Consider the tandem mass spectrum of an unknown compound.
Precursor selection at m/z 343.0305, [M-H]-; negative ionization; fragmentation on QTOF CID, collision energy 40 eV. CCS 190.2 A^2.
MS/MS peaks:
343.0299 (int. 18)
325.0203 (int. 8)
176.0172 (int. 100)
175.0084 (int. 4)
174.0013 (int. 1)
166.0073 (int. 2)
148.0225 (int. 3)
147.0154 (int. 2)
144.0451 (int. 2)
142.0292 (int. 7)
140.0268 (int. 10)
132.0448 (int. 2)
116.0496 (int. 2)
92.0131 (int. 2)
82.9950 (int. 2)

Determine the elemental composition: C17H13ClN2O2S. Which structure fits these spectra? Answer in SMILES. Cc1cc(Cl)ccc1NC(=O)c1ccc(-c2cccs2)[nH]c1=O. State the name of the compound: N-(4-chloro-2-methylphenyl)-2-oxo-6-(thiophen-2-yl)-1,2-dihydropyridine-3-carboxamide.
